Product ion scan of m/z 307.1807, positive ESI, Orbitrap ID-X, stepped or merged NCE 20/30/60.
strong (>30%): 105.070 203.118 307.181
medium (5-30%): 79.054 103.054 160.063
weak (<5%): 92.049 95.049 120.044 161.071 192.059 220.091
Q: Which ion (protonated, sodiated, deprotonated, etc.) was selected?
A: [M+H]+
Q: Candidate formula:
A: C20H22N2O
Q: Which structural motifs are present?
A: benzene ring; pyrimidine
Q: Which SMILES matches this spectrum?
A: CCCCc1nc2ccccc2c(=O)n1CCc1ccccc1
